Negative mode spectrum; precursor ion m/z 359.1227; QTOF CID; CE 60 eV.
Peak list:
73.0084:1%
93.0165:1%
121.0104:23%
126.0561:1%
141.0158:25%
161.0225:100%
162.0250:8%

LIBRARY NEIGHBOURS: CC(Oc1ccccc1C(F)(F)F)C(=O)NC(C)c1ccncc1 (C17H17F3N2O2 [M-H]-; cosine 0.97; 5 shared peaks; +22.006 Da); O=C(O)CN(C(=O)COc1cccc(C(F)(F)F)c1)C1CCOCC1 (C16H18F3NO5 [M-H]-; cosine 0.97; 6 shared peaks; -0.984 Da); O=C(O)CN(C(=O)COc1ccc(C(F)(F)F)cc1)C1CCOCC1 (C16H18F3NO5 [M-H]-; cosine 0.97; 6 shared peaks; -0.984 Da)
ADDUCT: [M-H]-
CANDIDATE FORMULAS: C16H19F3N2O4 (+0.8 ppm), C16H22F2N2O3S (-5.4 ppm), C13H28O7S2 (+6.5 ppm); 95 CHNOPSFCl formulas within 10 ppm
FORMULA: C16H19F3N2O4
FRAGMENTS: 161.0225 C7H4F3O-, 141.0158 C7H3F2O-
GROUPS: carboxylic acid; amide; tertiary amine; benzene ring; pyrrolidine; trifluoromethyl
SMILES: O=C(CN1CCCC1C(=O)O)NCCOc1ccc(C(F)(F)F)cc1
